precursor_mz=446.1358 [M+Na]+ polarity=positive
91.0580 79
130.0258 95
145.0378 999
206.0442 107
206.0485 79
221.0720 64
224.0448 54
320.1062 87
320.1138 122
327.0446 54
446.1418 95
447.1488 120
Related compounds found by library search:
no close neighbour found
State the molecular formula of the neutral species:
C22H22ClN5O2
MS2 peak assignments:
145.0378 C6H6N2NaO+; 130.0258 C6H5NNaO+
Structure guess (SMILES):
O=C(NCc1cccnc1OCc1ccccc1)c1nc(N2CCCC2)ncc1Cl
Instrument:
Bruker timsTOF Pro 2
Collision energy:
40 eV
CCS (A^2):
202.5
